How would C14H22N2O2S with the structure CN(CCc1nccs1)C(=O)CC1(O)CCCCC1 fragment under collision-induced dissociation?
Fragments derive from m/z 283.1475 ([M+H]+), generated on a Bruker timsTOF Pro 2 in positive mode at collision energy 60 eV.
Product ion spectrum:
strong (>30%): 112.0220 [C5H6NS+] 100.0217 [C4H6NS+]
medium (5-30%): 95.0857 [C7H11+] 81.0696 [C6H9+] 79.0539 [C6H7+] 67.0542 [C5H7+]
weak (<5%): 93.0716 93.0697 [C7H9+] 77.0369 65.0378 [C5H5+]
Collision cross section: 163.9
